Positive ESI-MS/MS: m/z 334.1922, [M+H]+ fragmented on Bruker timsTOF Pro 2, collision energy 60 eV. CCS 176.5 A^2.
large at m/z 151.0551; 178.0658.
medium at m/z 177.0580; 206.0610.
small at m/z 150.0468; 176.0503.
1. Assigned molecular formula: C21H23N3O
2. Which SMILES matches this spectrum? CN(C)C1CCN(C(=O)c2ccccc2-c2ccccc2C#N)CC1
3. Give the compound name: 2'-[4-(dimethylamino)piperidine-1-carbonyl]-[1,1'-biphenyl]-2-carbonitrile
